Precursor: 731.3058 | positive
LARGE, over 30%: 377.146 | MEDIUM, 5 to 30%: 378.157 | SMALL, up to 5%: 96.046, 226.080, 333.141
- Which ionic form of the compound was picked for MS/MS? [2M+Na]+
- Calculate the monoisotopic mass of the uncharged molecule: 354.1580
- Which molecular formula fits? C20H22N2O4
- Proposed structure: CCOc1ncccc1C(=O)OCc1ccc(C(=O)N2CCCC2)cc1
- Instrument: Bruker timsTOF Pro 2
- CE: stepped 20/40/60 eV
